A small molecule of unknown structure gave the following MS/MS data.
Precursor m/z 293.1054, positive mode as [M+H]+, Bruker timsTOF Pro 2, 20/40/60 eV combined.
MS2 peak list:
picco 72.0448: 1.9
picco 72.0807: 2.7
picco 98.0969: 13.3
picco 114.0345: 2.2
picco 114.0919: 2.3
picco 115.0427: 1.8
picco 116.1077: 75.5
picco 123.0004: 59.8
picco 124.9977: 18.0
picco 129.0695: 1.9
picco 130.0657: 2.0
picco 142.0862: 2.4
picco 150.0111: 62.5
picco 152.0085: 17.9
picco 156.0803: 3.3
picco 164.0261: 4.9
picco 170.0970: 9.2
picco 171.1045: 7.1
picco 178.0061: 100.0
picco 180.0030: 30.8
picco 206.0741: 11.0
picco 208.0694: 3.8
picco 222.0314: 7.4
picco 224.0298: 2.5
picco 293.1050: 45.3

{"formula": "C15H17ClN2O2", "smiles": "[nH]1c(C(=O)N2CCOC(C)(C)C2)c(Cl)c2ccccc12"}
